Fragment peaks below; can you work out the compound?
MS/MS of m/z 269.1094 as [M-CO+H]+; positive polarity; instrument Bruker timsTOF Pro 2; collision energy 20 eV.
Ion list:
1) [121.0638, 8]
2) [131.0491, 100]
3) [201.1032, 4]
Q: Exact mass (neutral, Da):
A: 296.0961
Q: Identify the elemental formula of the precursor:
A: C16H14FN2O+
Q: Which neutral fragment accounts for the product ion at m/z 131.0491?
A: C7H7FN2
Q: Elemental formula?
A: C17H13FN2O2
Q: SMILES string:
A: C=Cc1ccc(C(=O)N2CC(=O)Nc3c(F)cccc32)cc1
Q: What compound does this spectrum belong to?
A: 4-(4-ethenylbenzoyl)-8-fluoro-1,2,3,4-tetrahydroquinoxalin-2-one
